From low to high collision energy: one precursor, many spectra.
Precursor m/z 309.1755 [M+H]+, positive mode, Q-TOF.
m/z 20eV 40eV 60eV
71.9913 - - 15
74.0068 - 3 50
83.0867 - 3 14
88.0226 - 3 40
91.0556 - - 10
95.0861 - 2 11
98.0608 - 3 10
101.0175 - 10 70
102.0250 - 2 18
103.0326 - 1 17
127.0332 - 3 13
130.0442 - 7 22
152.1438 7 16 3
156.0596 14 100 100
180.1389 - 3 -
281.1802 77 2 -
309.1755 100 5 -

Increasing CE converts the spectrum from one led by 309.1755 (C15H25N4OS+) to one led by 156.0596 (C6H10N3S+).
- Which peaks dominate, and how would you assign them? 281.1802 C14H25N4S+; 156.0596 C6H10N3S+; 152.1438 C10H18N+; 130.0442 C4H8N3S+; 127.0332 C5H7N2S+; 101.0175 C3H5N2S+; 95.0861 C7H11+; 91.0556 C7H7+
- What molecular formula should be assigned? C15H24N4OS
- In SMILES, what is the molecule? CCc1nsc(N2CCNC(=O)C2CC2CCCCC2)n1
